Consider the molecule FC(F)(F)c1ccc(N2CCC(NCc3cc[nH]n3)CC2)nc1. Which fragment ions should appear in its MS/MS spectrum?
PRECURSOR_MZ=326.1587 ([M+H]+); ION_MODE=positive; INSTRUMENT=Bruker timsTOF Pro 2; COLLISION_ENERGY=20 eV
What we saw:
110.072;0.052 C5H8N3+, 175.048;0.257 C7H6F3N2+, 209.089;0.068 C11H11F2N2+, 217.095;0.053 C10H12F3N2+, 229.095;1.000 C11H12F3N2+, 246.122;0.058 C11H15F3N3+, 306.152;0.149 C15H18F2N5+, 326.159;0.715 C15H19F3N5+
CCS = 170.4
